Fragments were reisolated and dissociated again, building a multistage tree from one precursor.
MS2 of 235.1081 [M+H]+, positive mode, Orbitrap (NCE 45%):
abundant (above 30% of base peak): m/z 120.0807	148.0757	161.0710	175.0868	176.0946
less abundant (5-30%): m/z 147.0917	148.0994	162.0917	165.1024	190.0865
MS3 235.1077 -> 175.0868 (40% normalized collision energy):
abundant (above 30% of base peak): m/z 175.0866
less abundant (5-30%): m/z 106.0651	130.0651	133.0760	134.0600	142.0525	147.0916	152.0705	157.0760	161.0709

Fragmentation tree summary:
C12H15N2O3+ -(C2H4O2)-> C10H11N2O+
FORMULA: C12H14N2O3
SMILES: Cc1nc2onc(C)c2c(C)c1CCC(=O)O
